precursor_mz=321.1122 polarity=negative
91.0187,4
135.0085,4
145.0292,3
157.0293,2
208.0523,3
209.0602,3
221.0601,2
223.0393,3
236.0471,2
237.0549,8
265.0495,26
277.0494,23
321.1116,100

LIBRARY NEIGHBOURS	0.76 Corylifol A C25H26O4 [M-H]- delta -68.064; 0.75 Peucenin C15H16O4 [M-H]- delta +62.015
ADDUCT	[M-H]-
FORMULA	C20H18O4
PRECURSOR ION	C20H17O4-
FRAGMENTS	265.0495 C16H9O4-, 237.0549 C15H9O3-, 223.0393 C14H7O3-, 145.0292 C9H5O2-, 91.0187 C6H3O-
CLASS	Phenylpropanoids and polyketides > Isoflavonoids > Isoflav-2-enes
NP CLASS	Shikimates and Phenylpropanoids > Isoflavonoids > Isoflavones
GROUPS	phenol, benzene ring, prenyl
SMILES	CC(C)=CCc1cc(-c2coc3cc(O)ccc3c2=O)ccc1O
NAME	Neobavaisoflavone
INSTRUMENT	Orbitrap ID-X, MSn scans merged into one pseudo-MS2
COLLISION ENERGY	stepped or merged NCE 20/40/45/60
